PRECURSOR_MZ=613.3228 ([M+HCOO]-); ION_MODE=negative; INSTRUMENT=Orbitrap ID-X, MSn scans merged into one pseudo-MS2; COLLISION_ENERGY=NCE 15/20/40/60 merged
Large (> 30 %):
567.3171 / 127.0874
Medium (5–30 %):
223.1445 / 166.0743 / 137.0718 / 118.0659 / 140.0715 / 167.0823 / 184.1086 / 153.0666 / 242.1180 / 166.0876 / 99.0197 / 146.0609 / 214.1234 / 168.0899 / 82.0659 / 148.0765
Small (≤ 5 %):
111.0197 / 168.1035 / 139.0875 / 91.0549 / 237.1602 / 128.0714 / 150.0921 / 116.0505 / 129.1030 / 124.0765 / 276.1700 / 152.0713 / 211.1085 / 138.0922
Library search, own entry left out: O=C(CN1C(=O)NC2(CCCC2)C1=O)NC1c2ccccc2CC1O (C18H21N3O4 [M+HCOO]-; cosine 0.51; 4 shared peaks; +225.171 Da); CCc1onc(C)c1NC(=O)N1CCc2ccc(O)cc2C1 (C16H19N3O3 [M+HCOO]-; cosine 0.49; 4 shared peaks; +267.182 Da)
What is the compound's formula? C31H44N4O6
Peak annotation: 567.3171 C31H43N4O6-; 91.0549 C7H7-
NEUTRAL_LOSSES: CH2O2 (formic acid from the adduct) to 567.3171
What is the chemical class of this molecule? Organic acids and derivatives > Carboxylic acids and derivatives > Amino acids, peptides, and analogues
Enter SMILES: c1cccc(CC2NC(=O)C(CCCCCC(=O)C3CO3)NC(=O)C3CCCCN3C(=O)C(CC(C)C)NC2=O)c1
